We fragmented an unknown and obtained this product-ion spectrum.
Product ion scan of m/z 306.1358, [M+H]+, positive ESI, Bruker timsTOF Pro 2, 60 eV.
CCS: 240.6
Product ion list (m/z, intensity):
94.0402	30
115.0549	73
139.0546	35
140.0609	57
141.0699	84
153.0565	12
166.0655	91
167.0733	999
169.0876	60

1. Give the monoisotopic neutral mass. 305.1277
2. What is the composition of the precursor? C17H16N5O+
3. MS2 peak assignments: 169.0876 C12H11N+, 167.0733 C12H9N+, 166.0655 C12H8N+
4. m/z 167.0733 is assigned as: C12H9N+
5. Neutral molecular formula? C17H15N5O
6. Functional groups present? amide; aniline nitrogen; benzene ring; pyridine
7. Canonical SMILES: Nc1nccnc1C(=O)NC(c1ccccc1)c1cccnc1
